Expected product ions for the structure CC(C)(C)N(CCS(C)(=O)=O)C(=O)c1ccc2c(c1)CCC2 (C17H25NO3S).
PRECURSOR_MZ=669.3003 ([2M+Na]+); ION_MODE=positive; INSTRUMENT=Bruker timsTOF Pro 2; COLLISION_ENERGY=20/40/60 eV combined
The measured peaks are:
188.107,17
290.082,11
346.145,100
CCS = 255.8
